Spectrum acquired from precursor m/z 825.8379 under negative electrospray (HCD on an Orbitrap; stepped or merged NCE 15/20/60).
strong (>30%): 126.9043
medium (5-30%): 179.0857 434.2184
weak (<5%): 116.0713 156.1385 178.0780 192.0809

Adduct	[M+Cl]-
Neutral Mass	790.8698
Formula	C18H24I3N3O8
Name	iopromide
Smiles	O=C(COC)Nc1c(I)c(C(=O)NCC(O)CO)c(I)c(C(=O)N(C)CC(O)CO)c1I
